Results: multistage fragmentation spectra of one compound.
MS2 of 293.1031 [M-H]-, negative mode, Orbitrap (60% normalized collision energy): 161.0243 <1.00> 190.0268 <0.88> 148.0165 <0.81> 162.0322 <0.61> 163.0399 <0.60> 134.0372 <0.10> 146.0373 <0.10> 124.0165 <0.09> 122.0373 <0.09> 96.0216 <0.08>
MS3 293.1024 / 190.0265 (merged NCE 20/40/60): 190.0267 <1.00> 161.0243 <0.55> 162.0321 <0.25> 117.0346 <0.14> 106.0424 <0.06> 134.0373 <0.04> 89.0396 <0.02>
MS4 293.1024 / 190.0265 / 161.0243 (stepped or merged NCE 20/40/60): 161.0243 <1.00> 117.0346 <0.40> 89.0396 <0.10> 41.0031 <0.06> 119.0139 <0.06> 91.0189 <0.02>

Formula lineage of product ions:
C15H17O6-, minus C5H11O2 gives C10H6O4-, minus CHO gives C9H5O3-
1. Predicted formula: C15H18O6
2. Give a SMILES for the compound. COc1cc(O)c2c(=O)oc(CC(O)CC(C)O)cc2c1
3. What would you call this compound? 3-(2,4-dihydroxypentyl)-8-hydroxy-6-methoxyisochromen-1-one
